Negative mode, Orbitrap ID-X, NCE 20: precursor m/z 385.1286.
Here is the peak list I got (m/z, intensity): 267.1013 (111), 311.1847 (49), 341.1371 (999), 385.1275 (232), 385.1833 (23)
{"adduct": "[M-H]-", "formula": "C21H22O7", "precursor_ion": "C21H21O7-", "class": "Steroids and steroid derivatives / Oxasteroids and derivatives", "smiles": "COCC1OC(=O)c2coc3c2C1(C)C1=C(C3=O)C2CCC(=O)C2(C)CC1O"}
